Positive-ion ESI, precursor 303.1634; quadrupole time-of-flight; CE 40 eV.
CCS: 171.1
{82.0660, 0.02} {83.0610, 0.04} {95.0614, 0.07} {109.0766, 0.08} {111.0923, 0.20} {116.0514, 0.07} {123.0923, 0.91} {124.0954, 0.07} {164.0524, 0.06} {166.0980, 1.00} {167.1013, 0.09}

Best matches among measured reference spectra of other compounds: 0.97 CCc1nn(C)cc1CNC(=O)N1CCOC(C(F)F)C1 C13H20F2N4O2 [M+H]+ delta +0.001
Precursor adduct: [M+H]+
Proposed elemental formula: C13H20F2N4O2
Moieties: urea; pyrrolidine; pyrazole
In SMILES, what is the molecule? n1(C)cc(CNC(=O)N2CCC(OC(F)F)C2)c(CC)n1
Name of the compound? (3S)-3-(difluoromethoxy)-N-[(3-ethyl-1-methyl-1H-pyrazol-4-yl)methyl]pyrrolidine-1-carboxamide
